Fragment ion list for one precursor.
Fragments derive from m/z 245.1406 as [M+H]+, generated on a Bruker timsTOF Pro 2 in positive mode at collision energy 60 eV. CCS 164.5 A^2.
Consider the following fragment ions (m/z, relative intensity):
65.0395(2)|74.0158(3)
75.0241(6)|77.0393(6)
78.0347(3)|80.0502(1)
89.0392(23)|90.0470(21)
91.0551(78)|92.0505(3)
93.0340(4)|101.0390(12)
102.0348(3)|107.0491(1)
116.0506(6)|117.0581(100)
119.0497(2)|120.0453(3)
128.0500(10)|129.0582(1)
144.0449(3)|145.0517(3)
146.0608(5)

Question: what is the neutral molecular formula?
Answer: C13H16N4O
Question: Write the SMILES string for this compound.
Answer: n1nn(-c2ccc(O)cc2)cc1CNCC1CC1
